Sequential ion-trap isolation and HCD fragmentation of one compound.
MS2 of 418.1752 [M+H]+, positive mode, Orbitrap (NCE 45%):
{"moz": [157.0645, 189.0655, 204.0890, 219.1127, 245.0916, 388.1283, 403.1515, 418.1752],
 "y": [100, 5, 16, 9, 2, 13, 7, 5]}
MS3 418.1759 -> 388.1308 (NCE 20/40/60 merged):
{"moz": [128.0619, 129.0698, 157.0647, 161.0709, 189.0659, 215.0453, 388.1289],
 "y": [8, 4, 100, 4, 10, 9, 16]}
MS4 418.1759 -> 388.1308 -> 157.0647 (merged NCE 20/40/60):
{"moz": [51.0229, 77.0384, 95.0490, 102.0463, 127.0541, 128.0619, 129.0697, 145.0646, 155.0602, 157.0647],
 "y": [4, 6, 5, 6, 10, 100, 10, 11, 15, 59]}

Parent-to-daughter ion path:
C24H24N3O4+ -(C2H6)-> C22H18N3O4+ -(C11H9N3O3)-> C11H9O+
Question: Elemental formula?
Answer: C24H23N3O4
Question: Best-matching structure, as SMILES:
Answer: COc1ccc(OC)c(-c2cc(C(=O)NCc3ccc(-c4ccoc4)cc3)n(C)n2)c1
